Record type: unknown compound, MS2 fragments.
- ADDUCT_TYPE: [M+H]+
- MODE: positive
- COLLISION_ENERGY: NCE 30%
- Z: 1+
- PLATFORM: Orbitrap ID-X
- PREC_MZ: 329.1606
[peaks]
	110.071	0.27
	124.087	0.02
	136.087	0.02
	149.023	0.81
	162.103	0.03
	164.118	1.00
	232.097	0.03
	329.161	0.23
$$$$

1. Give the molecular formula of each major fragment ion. 164.118 C9H14N3+, 149.023 C8H5O3+, 110.071 C5H8N3+
2. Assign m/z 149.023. C8H5O3+
3. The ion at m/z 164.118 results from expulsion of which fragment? C8H7NO3
4. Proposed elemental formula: C17H20N4O3
5. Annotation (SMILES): Cc1cc(N2CCC(NC(=O)c3ccc4c(c3)OCO4)CC2)n[nH]1
